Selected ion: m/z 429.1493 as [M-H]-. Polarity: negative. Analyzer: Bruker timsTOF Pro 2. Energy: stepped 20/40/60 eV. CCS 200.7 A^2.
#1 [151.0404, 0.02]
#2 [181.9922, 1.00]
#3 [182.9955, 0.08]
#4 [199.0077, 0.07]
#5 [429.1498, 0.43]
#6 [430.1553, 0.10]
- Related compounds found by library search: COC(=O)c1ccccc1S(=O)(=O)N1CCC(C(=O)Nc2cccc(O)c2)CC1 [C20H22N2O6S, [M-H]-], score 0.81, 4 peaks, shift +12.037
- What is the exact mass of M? 430.1562
- Neutral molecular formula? C22H26N2O5S
- Identify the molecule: methyl 2-({4-[(2,5-dimethylphenyl)carbamoyl]piperidin-1-yl}sulfonyl)benzoate
- Output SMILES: COC(=O)c1ccccc1S(=O)(=O)N1CCC(C(=O)Nc2cc(C)ccc2C)CC1
